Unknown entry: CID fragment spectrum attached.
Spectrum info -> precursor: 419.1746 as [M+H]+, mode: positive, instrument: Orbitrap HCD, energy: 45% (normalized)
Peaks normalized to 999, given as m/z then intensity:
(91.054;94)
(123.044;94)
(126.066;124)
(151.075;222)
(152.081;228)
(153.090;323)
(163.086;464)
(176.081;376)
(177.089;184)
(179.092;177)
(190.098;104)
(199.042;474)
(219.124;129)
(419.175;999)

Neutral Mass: 418.1675
Precursor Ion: C20H27N4O4S+
Fragments: 199.042 C9H11O3S+; 177.089 C9H11N3O+; 176.081 C9H10N3O+; 163.086 C9H11N2O+; 152.081 C7H10N3O+
Formula: C20H26N4O4S
Rdbe: 10
Groups: methoxy; aniline nitrogen; sulfonamide; benzene ring; pyrrolidine; pyrimidine
Smiles: CCOc1ccc(S(=O)(=O)N2CC3CN(c4nccc(OC)n4)CC3C2)cc1C
